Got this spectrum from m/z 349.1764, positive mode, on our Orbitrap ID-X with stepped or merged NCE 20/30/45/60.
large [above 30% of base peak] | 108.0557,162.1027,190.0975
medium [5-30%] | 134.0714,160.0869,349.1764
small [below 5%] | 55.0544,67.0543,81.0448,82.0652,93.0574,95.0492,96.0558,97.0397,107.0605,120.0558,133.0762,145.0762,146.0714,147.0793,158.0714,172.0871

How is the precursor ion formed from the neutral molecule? [M+H]+. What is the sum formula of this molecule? C19H20N6O. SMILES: O=C(Nc1ccc(-c2cnc[nH]2)cc1)C1CCN(c2cnccn2)CC1.
